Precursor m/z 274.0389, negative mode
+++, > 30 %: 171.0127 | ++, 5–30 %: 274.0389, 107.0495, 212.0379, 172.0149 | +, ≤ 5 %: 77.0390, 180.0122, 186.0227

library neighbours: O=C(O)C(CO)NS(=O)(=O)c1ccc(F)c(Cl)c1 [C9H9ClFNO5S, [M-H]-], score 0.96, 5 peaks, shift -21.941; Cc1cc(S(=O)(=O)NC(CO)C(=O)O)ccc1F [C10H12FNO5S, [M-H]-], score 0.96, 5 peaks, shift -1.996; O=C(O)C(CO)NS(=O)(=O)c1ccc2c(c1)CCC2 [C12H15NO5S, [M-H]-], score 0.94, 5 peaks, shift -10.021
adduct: [M-H]-
candidate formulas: C10H13NO6S (-0.7 ppm), C12H15Cl2NO2 (-6.6 ppm), C7H15Cl2N3O4 (+8.1 ppm); 38 CHNOPSFCl formulas within 10 ppm
formula: C10H13NO6S
precursor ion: C10H12NO6S-
smiles: COc1ccccc1S(=O)(=O)NC(CO)C(=O)O
name: (2R)-3-hydroxy-2-(2-methoxybenzenesulfonamido)propanoic acid
instrument: Bruker timsTOF Pro 2
collision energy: stepped 20/40/60 eV
ccs: 165.2
